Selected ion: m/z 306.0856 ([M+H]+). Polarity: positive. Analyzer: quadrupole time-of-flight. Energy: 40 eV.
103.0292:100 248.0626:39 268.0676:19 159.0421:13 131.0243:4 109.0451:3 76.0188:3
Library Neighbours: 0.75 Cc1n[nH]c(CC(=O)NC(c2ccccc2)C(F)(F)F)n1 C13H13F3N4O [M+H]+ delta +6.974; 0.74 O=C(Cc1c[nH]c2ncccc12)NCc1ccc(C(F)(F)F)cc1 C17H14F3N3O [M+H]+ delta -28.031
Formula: C15H10F3N3O
Fragments: 268.0676 C15H8F2N3+, 159.0421 C8H6F3+, 103.0292 C6H3N2+
Smiles: Cc1c(NC(=O)c2ccc(C#N)cn2)cccc1C(F)(F)F
